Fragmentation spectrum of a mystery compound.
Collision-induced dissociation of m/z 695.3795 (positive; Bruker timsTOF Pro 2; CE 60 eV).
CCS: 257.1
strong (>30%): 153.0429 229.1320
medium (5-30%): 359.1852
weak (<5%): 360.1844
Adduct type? [2M+Na]+. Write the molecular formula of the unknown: C20H24N4O. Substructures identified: amide, aniline nitrogen, benzene ring, pyrazole. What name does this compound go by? N-(5-{[(1H-indazol-7-yl)methyl]amino}-2-methylphenyl)-2,2-dimethylpropanamide. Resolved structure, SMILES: Cc1ccc(NCc2cccc3cn[nH]c23)cc1NC(=O)C(C)(C)C.
